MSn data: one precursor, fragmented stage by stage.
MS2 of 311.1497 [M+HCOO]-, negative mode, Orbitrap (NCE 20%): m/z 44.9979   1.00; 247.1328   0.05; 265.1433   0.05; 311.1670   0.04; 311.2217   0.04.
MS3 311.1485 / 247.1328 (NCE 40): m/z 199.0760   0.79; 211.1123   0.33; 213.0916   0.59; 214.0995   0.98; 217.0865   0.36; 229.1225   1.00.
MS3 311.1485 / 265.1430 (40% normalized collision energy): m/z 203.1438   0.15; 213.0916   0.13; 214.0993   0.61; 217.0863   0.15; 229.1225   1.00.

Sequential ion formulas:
C16H23O6-, minus CH4O3 gives C15H19O3-
C16H23O6-, minus CH2O2 gives C15H21O4-
Write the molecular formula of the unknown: C15H22O4
Where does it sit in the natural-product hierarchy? Terpenoids / Sesquiterpenoids
Structure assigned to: Zedoalactone c
Enter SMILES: CC1=C2CC3C(CCC3(C)O)C(C)(O)CC2OC1=O
